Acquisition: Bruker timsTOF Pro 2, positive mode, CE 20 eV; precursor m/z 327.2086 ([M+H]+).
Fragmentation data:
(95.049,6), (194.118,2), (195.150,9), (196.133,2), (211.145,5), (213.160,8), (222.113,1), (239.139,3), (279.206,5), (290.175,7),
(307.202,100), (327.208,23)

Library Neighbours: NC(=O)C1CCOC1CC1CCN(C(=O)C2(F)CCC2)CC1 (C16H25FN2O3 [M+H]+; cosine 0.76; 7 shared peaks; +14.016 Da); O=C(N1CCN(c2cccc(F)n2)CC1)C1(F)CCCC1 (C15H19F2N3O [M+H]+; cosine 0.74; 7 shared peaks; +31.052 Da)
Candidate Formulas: C17H27FN2O3 (+2.3 ppm), C17H30N2O2S (-4.5 ppm), C15H24F2N6 (-5.3 ppm), C17H30ClF3 (+7.7 ppm), C15H26F4N2O (+9.8 ppm); 26 CHNOPSFCl formulas within 10 ppm
Formula: C17H27FN2O3
Smiles: NC(=O)C1CCOC1CC1CCN(C(=O)C2(F)CCCC2)CC1
